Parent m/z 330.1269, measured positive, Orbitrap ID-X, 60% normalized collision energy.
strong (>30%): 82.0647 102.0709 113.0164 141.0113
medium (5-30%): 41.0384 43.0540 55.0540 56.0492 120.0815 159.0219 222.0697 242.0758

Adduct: [M+H]+
Candidate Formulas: C16H21ClFNO3 (+0.7 ppm), C8H21FN7O2PS (-0.9 ppm), C14H20FN3O3S (-4.0 ppm); 26 CHNOPSFCl formulas within 5 ppm
Formula: C14H20FN3O3S
Fragments: 242.0758 C10H13FN3OS+, 141.0113 C5H5N2OS+, 120.0815 C5H11FNO+, 113.0164 C4H5N2S+, 102.0709 C5H9FN+, 82.0647 C5H8N+, 43.0540 C3H7+, 41.0384 C3H5+
Rdbe: 6
Groups: amide; alcohol; pyrrolidine; thiazole
Smiles: CC(C)C(=O)Nc1nc(CC(=O)N2CC(F)CC2CO)cs1
